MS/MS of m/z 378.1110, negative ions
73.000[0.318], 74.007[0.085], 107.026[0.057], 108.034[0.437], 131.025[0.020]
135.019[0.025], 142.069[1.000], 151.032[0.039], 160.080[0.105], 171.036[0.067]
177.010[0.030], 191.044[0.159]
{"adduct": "[M-H]-", "candidate_formulas": "C15H20F3N3O3S (+1.4 ppm), C21H21N3S2 (+1.5 ppm), C14H25ClF3NO3S (-3.4 ppm), C14H26N3O3PS2 (+7.8 ppm); 126 CHNOPSFCl formulas within 10 ppm", "formula": "C15H20F3N3O3S", "precursor_ion": "C15H19F3N3O3S-", "fragments": "191.044 C7H6F3N2O-, 160.080 C7H14NOS-, 151.032 C7H4FN2O-, 142.069 C7H12NS-, 74.007 C2H4NS-, 73.000 C2H3NS-", "smiles": "CC1(C)CCN(C(=O)Nc2ccc(OCC(F)(F)F)nc2)CCS1=O", "instrument": "Bruker timsTOF Pro 2", "collision_energy": "40 eV", "ccs": "189.6"}
